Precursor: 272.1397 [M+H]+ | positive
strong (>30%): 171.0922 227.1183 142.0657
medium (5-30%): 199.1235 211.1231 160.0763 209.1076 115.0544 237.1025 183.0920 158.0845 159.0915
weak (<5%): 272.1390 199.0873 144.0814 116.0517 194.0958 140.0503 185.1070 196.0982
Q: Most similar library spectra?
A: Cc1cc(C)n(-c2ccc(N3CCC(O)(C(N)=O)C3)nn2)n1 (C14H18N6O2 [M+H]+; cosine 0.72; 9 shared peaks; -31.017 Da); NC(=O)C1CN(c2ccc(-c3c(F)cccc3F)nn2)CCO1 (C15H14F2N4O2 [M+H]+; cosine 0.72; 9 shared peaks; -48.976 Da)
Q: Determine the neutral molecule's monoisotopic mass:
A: 271.1321
Q: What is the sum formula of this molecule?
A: C15H17N3O2
Q: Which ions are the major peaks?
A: 227.1183 C14H15N2O+; 211.1231 C14H15N2+; 199.1235 C13H15N2+; 171.0922 C11H11N2+; 142.0657 C10H8N+
Q: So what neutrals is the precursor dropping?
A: CH3NO (formamide (or NH3 + CO)) to 227.1183
Q: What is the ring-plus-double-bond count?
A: 9
Q: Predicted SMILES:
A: Cc1cc2ccccc2nc1N1CCC(O)(C(N)=O)C1
Q: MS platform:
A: Bruker timsTOF Pro 2
Q: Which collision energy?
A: 40 eV
Q: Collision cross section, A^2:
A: 157.5
